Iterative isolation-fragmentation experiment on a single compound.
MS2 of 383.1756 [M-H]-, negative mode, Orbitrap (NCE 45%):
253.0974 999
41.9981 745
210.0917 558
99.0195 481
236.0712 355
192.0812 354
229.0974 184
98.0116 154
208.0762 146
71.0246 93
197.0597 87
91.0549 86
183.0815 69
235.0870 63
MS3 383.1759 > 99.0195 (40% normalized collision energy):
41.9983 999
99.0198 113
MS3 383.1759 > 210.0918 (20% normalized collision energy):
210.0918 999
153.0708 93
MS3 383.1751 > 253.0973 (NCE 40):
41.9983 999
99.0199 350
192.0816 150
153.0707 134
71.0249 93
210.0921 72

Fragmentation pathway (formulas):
C25H23N2O2- -(C22H20)-> C3H3N2O2-
C25H23N2O2- -(C11H11NO)-> C14H12NO-
C25H23N2O2- -(C10H10)-> C15H13N2O2-
Molecular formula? C25H24N2O2. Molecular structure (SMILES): O=C(CNC(=O)c1ccc(-c2ccccc2)cc1)NC1CCCc2ccccc21.
